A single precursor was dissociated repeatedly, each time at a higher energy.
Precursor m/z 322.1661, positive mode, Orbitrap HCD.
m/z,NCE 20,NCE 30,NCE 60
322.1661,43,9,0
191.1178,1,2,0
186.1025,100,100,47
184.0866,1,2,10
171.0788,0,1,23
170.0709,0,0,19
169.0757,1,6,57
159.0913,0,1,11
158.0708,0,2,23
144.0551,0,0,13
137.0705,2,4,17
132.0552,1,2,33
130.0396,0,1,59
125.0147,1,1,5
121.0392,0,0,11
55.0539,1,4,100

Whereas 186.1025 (C11H12N3+) is the most intense fragment under gentle conditions, 55.0539 (C4H7+) prevails under harsh ones.
Question: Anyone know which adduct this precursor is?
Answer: [M+H]+
Question: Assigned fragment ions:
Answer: 186.1025 C11H12N3+; 171.0788 C10H9N3+; 170.0709 C10H8N3+; 169.0757 C11H9N2+; 159.0913 C10H11N2+; 158.0708 C9H8N3+; 144.0551 C8H6N3+; 137.0705 C7H9N2O+
Question: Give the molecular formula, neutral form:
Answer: C18H19N5O
Question: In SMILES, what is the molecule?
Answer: N#Cc1ccncc1N1CCC(COc2ccc(C3CC3)nn2)C1
Question: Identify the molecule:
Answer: 3-(3-{[(6-cyclopropylpyridazin-3-yl)oxy]methyl}pyrrolidin-1-yl)pyridine-4-carbonitrile
